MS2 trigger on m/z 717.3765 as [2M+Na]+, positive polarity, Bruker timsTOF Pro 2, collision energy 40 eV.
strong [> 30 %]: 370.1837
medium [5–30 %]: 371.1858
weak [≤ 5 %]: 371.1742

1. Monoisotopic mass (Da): 347.1933
2. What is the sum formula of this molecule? C15H24F3N5O
